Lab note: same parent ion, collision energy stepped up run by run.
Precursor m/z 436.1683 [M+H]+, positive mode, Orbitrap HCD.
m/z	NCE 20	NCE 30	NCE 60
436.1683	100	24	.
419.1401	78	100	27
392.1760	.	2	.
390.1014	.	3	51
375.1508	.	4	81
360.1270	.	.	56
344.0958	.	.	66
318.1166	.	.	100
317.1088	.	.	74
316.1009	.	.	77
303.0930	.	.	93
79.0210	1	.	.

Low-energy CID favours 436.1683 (C24H23FN3O4+), whereas high-energy CID favours 318.1166 (C20H15FN2O+).
{"formula": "C24H22FN3O4", "class": "Alkaloids and derivatives > Camptothecins", "smiles": "CCC1(O)C(=O)OCc2c1cc1n(c2=O)Cc2c-1nc1cc(F)c(C)c3c1c2C(N)CC3", "name": "Exatecan"}
